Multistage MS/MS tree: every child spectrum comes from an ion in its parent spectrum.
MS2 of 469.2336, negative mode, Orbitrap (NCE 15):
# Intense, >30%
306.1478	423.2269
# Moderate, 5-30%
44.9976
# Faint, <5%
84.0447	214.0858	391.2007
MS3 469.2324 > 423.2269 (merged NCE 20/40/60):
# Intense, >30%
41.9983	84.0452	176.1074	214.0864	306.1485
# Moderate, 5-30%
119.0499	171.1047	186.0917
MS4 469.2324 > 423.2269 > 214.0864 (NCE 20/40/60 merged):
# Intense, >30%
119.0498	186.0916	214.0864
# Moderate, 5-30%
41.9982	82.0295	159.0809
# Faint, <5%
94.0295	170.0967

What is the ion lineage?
C26H33N2O6- -(CH2O2)-> C25H31N2O4- -(C12H19NO2)-> C13H12NO2-
adduct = [M+HCOO]-
formula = C25H32N2O4
smiles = COC(=O)CCCNC(=O)C(Cc1ccccc1)NC(=O)c1ccc(C(C)(C)C)cc1
